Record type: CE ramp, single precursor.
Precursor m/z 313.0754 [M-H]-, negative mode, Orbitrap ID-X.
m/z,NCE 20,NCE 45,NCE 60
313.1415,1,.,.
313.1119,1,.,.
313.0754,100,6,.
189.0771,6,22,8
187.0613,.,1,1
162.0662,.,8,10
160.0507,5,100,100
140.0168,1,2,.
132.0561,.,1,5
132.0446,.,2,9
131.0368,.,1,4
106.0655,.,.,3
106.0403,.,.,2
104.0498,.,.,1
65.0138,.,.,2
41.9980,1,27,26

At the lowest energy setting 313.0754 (C15H13N4O2S-) is the base peak; at the highest, 160.0507 (C8H6N3O-) is.
FORMULA	C15H14N4O2S
SMILES	O=C(Cc1cccs1)N1CCc2nc3cc[nH]n3c(=O)c2C1
